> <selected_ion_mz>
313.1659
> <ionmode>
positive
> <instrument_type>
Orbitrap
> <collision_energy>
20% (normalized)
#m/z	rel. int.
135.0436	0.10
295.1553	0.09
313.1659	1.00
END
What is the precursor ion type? [M+H]+. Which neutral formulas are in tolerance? C17H20N4O2 (0.0 ppm), C14H29FO2S2 (-2.2 ppm), C12H20F4N4O (+4.2 ppm), C16H24O6 (+4.3 ppm), C10H17FN10O (+4.9 ppm); 17 CHNOPSFCl formulas within 5 ppm. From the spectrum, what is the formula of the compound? C17H20N4O2. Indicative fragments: 135.0436 = methylenedioxybenzyl or methoxybenzoyl. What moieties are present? amide, methoxy, benzene ring, pyrrolidine, pyrimidine. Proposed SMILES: COc1ccccc1C(=O)NCc1nccc(N2CCCC2)n1.
